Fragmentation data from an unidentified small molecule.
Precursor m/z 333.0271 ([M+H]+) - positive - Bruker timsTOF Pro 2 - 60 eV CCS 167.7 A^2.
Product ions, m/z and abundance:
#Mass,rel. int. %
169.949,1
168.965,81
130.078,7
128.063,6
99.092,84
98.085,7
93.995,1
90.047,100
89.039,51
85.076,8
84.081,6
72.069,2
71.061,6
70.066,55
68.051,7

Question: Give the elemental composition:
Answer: C12H17BrN2O2S
Question: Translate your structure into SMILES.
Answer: Cc1ccc(Br)cc1S(=O)(=O)N(C)C1CCNC1
